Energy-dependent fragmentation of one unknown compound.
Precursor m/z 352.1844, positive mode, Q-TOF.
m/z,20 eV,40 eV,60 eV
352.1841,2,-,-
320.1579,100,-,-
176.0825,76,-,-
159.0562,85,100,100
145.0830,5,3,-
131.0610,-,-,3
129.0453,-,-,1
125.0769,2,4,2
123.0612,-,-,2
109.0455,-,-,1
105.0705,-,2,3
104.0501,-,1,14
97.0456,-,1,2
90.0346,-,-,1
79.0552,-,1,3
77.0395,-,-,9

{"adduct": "[M+H]+", "fragments": "320.1579 C17H20F2N3O+", "formula": "C18H23F2N3O2", "smiles": "c1cccc2c1c(C(=O)NCC1(OC)CCC(C(F)F)CC1)nn2C"}
